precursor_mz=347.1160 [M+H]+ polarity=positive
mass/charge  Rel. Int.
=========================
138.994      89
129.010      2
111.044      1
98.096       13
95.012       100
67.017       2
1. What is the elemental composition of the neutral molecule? C18H19ClN2O3
2. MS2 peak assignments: 138.994 C7H4ClO+; 98.096 C6H12N+; 95.012 C5H3O2+
3. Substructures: amide; benzene ring; piperidine; furan; aryl chloride
4. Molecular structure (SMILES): O=C(NCC1CCN(C(=O)c2ccoc2)CC1)c1ccccc1Cl
5. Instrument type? Orbitrap ID-X
6. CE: NCE 60%
